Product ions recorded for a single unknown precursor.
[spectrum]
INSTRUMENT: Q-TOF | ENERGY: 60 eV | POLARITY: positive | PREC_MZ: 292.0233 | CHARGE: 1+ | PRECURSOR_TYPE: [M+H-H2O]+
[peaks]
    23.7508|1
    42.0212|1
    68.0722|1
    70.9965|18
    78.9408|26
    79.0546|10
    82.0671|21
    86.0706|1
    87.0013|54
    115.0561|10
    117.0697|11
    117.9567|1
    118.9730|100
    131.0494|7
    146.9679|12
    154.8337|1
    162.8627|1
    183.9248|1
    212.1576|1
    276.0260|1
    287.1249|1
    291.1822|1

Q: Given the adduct [M+H-H2O]+, what is the neutral mass? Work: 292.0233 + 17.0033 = 309.0266 Da.
Formula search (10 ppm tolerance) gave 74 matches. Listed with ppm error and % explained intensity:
C7H17FNO5PS2 -1.3 ppm, 89%
C8H10F2N5O2PS +1.6 ppm, 89%
C11H16ClNO3S2 +1.9 ppm, 88%
C6H11ClF3N5O2S -2.7 ppm, 89%
Tie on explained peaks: C11H16ClNO3S2 vs C7H17FNO5PS2. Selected C11H16ClNO3S2 at +1.9 ppm, RDBE 4.
Which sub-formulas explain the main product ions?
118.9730 C4H4ClS+, loss of C7H11NO2S
79.0546 C6H7+, loss of C5H8ClNO2S2
Observed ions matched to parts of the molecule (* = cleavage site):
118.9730 *c1cc(*)c(Cl)s1
The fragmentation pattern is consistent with Cc1cc(S(=O)(=O)N2CCCC(C)(O)C2)sc1Cl, formula C11H16ClNO3S2.
A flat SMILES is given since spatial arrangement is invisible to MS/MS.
